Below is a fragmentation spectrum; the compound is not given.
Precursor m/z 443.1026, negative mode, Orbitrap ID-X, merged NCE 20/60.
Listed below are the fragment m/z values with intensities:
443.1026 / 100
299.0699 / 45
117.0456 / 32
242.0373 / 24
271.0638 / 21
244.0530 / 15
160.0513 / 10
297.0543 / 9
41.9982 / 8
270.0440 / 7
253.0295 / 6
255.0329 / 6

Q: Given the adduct [M-H]-, what is the neutral mass? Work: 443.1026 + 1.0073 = 444.1099 Da.
formula_candidates=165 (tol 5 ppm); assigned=C23H17ClN6O2; error=-0.6 ppm; rdbe=18
Here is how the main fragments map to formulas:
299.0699 C15H12ClN4O-, loss of C8H4N2O
297.0543 C15H10ClN4O-, loss of C8H6N2O
271.0638 C15H12ClN2O-, loss of C8H4N4O
160.0513 C8H6N3O-, loss of C15H10ClN3O
117.0456 C7H5N2-, loss of C16H11ClN4O2
In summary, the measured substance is O=C(c1ccc2nc[nH]c2c1)N1CCc2c(nc3cc(-c4ccccc4Cl)[nH]n3c2=O)C1, of composition C23H17ClN6O2.
